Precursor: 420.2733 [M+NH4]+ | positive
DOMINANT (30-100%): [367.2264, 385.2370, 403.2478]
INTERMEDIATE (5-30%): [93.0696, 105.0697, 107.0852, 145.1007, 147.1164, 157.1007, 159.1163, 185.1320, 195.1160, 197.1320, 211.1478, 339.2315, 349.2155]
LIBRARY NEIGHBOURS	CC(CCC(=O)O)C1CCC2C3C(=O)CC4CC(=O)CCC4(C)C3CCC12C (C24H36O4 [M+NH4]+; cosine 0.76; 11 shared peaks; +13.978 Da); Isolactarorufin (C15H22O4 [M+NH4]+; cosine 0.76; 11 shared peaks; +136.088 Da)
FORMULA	C24H34O5
FRAGMENTS	403.2478 C24H35O5+, 385.2370 C24H33O4+, 367.2264 C24H31O3+, 197.1320 C15H17+, 157.1007 C12H13+
NEUTRAL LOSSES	H3N (ammonia from the adduct) to 403.2478
RDBE	8
SMILES	CC(CCC(=O)O)C1CCC2C3C(=O)CC4CC(=O)CCC4(C)C3CC(=O)C12C
NAME	dehydrocholic acid
INSTRUMENT	Orbitrap ID-X, MSn scans merged into one pseudo-MS2
COLLISION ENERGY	stepped or merged NCE 15/20/40/60
